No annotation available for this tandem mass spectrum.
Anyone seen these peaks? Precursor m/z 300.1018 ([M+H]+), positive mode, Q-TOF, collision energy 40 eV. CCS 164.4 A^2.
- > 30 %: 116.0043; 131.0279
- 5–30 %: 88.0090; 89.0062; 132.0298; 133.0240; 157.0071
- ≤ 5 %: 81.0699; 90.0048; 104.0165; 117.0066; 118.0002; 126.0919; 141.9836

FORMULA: C12H17N3O4S
GROUPS: carboxylic acid; methoxy; urea; thiazole
SMILES: OC(=O)C1CCC(NC(=O)Nc2ncc(OC)s2)CC1
